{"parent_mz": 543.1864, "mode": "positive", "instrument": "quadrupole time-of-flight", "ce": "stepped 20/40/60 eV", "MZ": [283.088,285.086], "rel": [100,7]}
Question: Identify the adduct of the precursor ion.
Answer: [2M+Na]+
Question: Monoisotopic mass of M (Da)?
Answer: 260.0983
Question: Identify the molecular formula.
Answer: C14H16N2OS
Question: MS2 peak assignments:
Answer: 283.088 C14H16N2NaOS+
